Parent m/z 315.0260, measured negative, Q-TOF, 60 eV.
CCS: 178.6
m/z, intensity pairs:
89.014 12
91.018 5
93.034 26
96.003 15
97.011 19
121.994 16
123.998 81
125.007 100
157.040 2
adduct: [M-H]-
formula: C15H12N2O2S2
groups: lactam; phenol; nitrile; thioether; benzene ring; thiophene
smiles: N#Cc1ccsc1N1CCC(Sc2ccccc2O)C1=O
